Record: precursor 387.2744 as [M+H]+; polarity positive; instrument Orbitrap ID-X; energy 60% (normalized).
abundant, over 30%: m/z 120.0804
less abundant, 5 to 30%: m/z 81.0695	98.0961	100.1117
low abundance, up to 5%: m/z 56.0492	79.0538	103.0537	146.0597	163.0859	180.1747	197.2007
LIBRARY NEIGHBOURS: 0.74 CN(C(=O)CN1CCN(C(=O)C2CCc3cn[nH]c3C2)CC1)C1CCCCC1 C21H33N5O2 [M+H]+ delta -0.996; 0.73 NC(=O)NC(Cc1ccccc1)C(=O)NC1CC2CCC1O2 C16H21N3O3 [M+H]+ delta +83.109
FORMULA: C22H34N4O2
FRAGMENTS: 146.0597 C9H8NO+; 120.0804 C8H10N+; 100.1117 C6H14N+; 98.0961 C6H12N+; 81.0695 C6H9+; 79.0538 C6H7+
SMILES: CC1CCN(C2CCC(NC(=O)C(Cc3ccccc3)NC(N)=O)CC2)CC1
